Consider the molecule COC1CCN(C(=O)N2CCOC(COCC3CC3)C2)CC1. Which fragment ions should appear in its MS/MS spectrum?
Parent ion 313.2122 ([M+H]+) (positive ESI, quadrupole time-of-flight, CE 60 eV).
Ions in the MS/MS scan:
67.0547	21
70.0295	34
70.0659	96
71.0499	92
82.0660	79
83.0729	45
84.0813	25
88.0399	37
96.0814	27
110.0603	22
114.0553	100
142.0861	53
